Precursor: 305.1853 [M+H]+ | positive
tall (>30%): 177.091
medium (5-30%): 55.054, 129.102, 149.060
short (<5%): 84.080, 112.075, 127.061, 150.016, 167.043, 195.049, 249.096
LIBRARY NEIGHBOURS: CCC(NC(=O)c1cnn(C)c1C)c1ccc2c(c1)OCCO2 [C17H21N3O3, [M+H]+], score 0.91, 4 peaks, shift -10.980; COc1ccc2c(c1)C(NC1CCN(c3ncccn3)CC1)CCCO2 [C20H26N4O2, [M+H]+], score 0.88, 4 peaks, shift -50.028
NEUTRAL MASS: 304.1787
FORMULA: C17H24N2O3
FRAGMENTS: 177.091 C11H13O2+, 149.060 C9H9O2+, 129.102 C6H13N2O+, 112.075 C6H10NO+, 55.054 C4H7+
SMILES: CCC(NC(=O)C1CCCNC1)c1ccc2c(c1)OCCO2
INSTRUMENT: Orbitrap ID-X
COLLISION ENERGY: 30% (normalized)
